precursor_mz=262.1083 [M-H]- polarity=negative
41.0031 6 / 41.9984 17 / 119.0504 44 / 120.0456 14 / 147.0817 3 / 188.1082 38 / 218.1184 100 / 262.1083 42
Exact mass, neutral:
263.1158
Which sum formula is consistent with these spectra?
C14H17NO4
Which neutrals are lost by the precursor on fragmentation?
CO2 (carbon dioxide) to 218.1184
Which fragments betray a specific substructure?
41.9984 = cyanate
functional_groups:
carboxylic acid; amide; benzene ring
So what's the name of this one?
4-[(2,2-dimethyloxolan-3-yl)carbamoyl]benzoic acid
Compound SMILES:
CC1(C)OCCC1NC(=O)c1ccc(C(=O)O)cc1
Instrument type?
Orbitrap ID-X, MSn scans merged into one pseudo-MS2
CE:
merged NCE 20/30/40/60
